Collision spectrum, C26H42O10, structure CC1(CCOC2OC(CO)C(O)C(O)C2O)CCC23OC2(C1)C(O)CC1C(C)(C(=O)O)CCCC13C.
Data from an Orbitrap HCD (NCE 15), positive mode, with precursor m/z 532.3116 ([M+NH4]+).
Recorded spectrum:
271.206:9 273.222:2 289.217:18 299.201:12 317.212:33 335.222:100 353.232:2
